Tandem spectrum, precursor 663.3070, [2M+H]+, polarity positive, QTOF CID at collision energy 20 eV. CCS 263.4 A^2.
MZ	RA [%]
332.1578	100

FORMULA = C18H19F2N3O
RDBE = 10
